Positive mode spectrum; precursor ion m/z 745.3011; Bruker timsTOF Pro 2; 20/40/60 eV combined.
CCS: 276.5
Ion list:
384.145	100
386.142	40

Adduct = [2M+Na]+
Formula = C19H24ClN3O2
Precursor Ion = C38H48Cl2N6NaO4+
Fragments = 384.145 C19H24ClN3NaO2+
